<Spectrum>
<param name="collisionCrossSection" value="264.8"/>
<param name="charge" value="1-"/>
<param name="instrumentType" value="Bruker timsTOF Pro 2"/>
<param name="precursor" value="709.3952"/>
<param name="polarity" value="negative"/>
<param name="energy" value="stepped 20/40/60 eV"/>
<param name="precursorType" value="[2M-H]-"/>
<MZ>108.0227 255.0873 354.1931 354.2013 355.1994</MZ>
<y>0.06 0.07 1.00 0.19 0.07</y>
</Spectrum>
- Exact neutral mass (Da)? 355.2008
- Provide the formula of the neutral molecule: C19H25N5O2
- Assign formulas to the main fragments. 354.1931 C19H24N5O2-
- Propose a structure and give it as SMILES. CCC(CC)N1CC(C(=O)Nc2cnn(Cc3ccccn3)c2)CC1=O
